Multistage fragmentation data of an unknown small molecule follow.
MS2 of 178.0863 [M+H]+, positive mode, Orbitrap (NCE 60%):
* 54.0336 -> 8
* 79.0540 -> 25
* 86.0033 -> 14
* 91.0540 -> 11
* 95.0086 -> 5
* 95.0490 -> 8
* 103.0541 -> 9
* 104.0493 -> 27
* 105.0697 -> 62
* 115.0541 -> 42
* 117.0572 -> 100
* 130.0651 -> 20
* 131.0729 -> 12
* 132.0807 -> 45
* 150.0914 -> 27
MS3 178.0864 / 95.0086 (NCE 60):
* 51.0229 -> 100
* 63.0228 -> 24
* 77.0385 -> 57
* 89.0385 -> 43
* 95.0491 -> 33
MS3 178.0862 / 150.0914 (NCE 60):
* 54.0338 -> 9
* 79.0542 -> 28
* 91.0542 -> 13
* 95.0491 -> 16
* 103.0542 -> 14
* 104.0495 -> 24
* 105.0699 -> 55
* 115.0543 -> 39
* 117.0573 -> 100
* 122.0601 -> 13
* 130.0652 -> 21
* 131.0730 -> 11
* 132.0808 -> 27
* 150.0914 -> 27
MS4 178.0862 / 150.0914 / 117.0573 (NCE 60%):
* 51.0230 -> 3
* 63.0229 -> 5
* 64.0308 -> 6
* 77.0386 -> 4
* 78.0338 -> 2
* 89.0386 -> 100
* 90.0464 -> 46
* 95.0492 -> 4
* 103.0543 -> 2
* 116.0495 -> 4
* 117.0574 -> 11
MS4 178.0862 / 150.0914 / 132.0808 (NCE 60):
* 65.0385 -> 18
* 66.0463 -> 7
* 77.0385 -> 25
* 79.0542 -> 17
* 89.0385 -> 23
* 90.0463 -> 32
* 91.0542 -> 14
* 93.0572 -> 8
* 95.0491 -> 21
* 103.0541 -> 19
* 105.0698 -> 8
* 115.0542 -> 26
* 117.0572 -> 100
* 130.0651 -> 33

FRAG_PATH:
C10H12NO2+, minus CO gives C9H12NO+, minus CH5O gives C8H7N+
C10H12NO2+, minus CO gives C9H12NO+, minus H2O gives C9H10N+
1. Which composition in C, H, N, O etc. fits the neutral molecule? C10H11NO2
2. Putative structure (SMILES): O=C(O)c1ccc2c(n1)CCCC2
